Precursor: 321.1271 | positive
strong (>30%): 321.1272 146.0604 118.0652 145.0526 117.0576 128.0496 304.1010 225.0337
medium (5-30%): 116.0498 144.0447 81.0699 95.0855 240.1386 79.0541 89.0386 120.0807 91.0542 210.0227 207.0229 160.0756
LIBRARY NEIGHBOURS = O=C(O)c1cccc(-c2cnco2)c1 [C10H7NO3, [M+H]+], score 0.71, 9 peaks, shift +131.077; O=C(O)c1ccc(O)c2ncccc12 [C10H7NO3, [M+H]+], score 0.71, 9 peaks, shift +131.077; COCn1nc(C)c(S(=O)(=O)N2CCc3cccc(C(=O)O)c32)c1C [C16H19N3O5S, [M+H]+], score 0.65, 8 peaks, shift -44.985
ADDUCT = [M+H]+
FORMULA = C16H20N2O3S
FRAGMENTS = 146.0604 C9H8NO+, 145.0526 C9H7NO+, 128.0496 C9H6N+, 118.0652 C8H8N+, 117.0576 C8H7N+
NAME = 1-[2-(cyclohex-1-en-1-yl)acetyl]-2,3-dihydro-1H-indole-6-sulfonamide
SMILES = NS(=O)(=O)c1ccc2c(c1)N(C(=O)CC1=CCCCC1)CC2
INSTRUMENT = Bruker timsTOF Pro 2
COLLISION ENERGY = 20/40/60 eV combined
CCS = 180.0
